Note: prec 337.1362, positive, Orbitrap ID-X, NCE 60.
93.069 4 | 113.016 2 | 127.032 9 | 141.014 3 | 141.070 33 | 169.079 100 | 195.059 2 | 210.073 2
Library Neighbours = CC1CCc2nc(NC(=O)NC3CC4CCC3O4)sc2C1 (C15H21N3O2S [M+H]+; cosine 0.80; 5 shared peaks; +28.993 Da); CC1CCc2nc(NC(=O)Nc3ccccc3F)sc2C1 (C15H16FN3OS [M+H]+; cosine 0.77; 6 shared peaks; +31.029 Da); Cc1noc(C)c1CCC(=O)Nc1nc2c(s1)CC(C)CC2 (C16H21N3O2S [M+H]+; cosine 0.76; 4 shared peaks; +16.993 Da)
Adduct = [M+H]+
Formula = C20H20N2OS
Fragments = 169.079 C8H13N2S+; 141.070 C11H9+; 127.032 C5H7N2S+
Smiles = CC1CCc2nc(NC(=O)Cc3cccc4ccccc34)sc2C1
